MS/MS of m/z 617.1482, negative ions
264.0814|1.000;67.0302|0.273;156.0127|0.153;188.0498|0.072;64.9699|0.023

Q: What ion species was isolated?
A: [2M-H]-
Q: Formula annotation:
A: C13H15N3O4S
Q: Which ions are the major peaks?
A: 264.0814 C12H14N3O2S-; 156.0127 C6H6NO2S-; 67.0302 C3H3N2-
Q: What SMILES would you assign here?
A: O=C(O)c1cccc(S(=O)(=O)NCCCn2cccn2)c1
Q: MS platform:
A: Bruker timsTOF Pro 2
Q: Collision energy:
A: 60 eV
Q: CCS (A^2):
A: 231.9
